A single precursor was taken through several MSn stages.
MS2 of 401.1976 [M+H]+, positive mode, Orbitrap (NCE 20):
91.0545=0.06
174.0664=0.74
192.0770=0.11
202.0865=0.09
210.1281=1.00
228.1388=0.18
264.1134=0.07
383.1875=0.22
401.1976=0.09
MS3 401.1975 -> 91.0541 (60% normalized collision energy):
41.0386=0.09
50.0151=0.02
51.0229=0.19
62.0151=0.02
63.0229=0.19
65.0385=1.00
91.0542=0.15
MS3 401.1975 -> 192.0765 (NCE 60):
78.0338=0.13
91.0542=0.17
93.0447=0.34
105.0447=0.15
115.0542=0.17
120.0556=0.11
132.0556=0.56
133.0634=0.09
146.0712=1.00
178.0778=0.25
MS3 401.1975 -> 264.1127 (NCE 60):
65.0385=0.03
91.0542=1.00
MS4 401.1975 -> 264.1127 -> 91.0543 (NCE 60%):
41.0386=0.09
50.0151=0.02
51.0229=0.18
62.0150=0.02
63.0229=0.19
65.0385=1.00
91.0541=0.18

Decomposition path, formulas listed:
C24H25N4O2+ -(C17H18N4O2)-> C7H7+
C24H25N4O2+ -(C8H11NO)-> C16H14N3O+ -(C9H7N3O)-> C7H7+
Question: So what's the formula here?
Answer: C24H24N4O2
Question: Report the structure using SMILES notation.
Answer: O=C(CCc1nc2ncccc2[nH]1)N(Cc1ccccc1)CC(O)c1ccccc1
